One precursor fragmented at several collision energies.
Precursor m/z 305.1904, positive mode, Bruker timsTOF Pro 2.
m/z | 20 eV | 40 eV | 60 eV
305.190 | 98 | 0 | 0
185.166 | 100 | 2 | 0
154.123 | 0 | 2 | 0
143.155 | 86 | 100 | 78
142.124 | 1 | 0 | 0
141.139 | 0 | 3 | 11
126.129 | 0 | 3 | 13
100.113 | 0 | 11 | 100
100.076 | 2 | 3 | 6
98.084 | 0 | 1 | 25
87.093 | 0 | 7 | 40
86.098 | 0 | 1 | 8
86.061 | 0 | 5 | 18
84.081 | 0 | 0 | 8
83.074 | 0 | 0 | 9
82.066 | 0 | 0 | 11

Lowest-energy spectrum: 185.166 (C10H21N2O+) on top. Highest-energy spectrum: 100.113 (C6H14N+) on top.
1. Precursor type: [M+H]+
2. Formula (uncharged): C14H28N2O3S
3. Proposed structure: CC(C)C1CN(C)CCN1C(=O)CS(=O)(=O)C(C)(C)C
